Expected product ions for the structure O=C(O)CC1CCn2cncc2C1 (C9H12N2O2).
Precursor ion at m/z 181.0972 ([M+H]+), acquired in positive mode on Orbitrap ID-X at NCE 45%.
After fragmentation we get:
Tall (above 30% of base peak)	81.0445 [C4H5N2+] 135.0914 [C8H11N2+] 181.0971 [C9H13N2O2+]
Medium (5-30%)	82.0523 [C4H6N2+] 94.0649 [C6H8N+] 108.0805 118.0649 [C8H8N+] 119.0601 [C7H7N2+] 121.0758 [C7H9N2+] 163.0864 [C9H11N2O+]
Short (below 5%)	91.0540 93.0570 [C6H7N+] 95.0601 [C5H7N2+] 104.0493 [C7H6N+] 107.0601 [C6H7N2+] 122.0836 [C7H10N2+]
